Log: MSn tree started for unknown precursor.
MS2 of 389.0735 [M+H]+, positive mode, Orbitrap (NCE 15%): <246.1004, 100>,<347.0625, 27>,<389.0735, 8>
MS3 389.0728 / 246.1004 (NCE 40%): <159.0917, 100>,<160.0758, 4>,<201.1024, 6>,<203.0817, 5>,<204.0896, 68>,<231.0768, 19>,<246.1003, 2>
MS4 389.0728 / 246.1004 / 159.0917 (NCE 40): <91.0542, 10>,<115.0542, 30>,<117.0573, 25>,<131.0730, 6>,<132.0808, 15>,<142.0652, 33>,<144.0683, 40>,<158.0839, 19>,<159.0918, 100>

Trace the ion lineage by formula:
C19H18ClN2O3S+, minus C6H4ClS gives C13H14N2O3+, minus C3H3O3 gives C10H11N2+
State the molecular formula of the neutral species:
C19H17ClN2O3S
Compound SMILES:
CC(=O)Nc1cccc2c1c(Sc1ccc(Cl)cc1)c(C)n2CC(=O)O
